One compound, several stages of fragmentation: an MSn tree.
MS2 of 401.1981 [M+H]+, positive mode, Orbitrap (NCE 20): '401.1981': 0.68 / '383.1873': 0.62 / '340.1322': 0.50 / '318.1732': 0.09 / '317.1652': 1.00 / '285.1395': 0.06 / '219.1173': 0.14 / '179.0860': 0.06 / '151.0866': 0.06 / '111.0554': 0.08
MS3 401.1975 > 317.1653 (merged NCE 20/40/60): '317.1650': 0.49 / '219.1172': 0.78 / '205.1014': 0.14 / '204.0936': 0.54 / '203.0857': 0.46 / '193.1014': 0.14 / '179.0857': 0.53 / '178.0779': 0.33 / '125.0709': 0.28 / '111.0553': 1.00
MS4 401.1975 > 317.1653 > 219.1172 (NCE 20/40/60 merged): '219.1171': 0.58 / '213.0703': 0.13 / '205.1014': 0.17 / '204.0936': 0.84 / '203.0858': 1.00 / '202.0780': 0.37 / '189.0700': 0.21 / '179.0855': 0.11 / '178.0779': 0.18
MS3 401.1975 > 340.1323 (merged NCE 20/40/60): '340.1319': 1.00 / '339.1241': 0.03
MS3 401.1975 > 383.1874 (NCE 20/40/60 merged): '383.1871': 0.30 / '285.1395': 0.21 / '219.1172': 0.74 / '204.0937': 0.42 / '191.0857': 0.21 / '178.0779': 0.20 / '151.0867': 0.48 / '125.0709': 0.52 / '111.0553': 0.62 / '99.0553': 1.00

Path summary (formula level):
C24H25N4O2+ -(C3H4N2O)-> C21H21N2O+ -(C4H6N2O)-> C17H15+
C24H25N4O2+ -(CH7N3)-> C23H18NO2+
C24H25N4O2+ -(H2O)-> C24H23N4O+
Q: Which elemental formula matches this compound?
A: C24H24N4O2
Q: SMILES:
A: Cc1[nH]nc2c1C(c1cc(CO)cc(-c3ccccc3)c1)(C(C)C)C(C#N)=C(N)O2
Q: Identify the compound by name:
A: SHIN1
